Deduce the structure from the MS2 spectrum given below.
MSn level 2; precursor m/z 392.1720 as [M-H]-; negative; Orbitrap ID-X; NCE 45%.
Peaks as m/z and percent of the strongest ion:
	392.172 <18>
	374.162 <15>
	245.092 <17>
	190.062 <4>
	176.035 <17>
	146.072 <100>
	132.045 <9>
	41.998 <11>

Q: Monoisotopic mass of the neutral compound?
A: 393.1801
Q: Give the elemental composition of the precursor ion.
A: C21H22N5O3-
Q: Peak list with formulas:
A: 374.162 C21H20N5O2-, 245.092 C13H13N2O3-, 146.072 C8H8N3-, 132.045 C8H6NO-, 41.998 CNO-
Q: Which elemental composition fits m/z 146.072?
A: C8H8N3-
Q: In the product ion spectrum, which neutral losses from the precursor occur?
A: H2O (water) to 374.162
Q: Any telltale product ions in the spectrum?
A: 41.998 = cyanate
Q: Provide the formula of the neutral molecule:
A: C21H23N5O3
Q: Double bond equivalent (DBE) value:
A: 13
Q: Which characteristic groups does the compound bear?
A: amide, benzene ring, pyridine, morpholine, pyrazole
Q: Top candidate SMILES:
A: C(=O)(Nc1cccc(C(=O)N2CCOCC2)c1C)c1cnc2c(c1)c(C)nn2C
